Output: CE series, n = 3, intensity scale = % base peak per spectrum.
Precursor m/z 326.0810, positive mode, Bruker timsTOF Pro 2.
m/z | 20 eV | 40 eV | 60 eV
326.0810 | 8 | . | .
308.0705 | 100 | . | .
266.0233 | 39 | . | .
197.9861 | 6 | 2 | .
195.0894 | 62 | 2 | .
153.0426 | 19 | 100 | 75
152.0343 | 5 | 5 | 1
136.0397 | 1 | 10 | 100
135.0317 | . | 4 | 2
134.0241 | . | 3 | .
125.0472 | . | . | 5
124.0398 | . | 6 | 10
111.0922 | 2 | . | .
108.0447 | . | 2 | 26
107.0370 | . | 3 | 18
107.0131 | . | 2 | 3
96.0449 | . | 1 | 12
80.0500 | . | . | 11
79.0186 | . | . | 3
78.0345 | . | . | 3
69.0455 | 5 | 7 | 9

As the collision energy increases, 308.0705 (C13H14N3O4S+) gives way to 136.0397 (C7H6NO2+) as the dominant ion.
{"adduct": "[M+H]+", "formula": "C13H15N3O5S", "name": "3-(1H-imidazole-2-sulfonamido)-4-propoxybenzoic acid", "smiles": "CCCOc1ccc(C(=O)O)cc1NS(=O)(=O)c1ncc[nH]1"}
